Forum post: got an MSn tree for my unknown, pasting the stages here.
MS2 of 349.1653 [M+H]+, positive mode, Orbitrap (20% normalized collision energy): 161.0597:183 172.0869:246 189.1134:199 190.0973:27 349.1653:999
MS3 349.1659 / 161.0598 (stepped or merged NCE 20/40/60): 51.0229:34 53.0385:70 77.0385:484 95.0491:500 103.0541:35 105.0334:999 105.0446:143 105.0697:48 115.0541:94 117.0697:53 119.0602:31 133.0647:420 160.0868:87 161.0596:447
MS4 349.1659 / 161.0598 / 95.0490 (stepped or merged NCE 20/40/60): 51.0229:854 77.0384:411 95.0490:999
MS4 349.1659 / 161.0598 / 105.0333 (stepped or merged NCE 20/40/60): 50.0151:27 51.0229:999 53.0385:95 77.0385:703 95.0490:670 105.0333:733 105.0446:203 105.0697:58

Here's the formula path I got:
C20H21N4O2+, minus C10H12N4 gives C10H9O2+, minus C3H4O gives C7H5O+
{"formula": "C20H20N4O2", "smiles": "Cn1cc(-c2ncccc2CNC(=O)CCC(=O)c2ccccc2)cn1"}
